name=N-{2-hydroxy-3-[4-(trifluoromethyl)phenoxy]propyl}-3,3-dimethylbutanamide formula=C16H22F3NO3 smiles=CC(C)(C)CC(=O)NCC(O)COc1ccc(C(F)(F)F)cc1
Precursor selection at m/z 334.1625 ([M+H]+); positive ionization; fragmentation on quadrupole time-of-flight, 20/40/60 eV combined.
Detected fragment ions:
99.0808 | 13%; 145.0265 | 7%; 172.1341 | 13%; 175.0371 | 6%; 201.0528 | 8%; 218.0797 | 6%; 236.0905 | 100%; 334.1626 | 13%
CCS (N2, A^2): 182.8
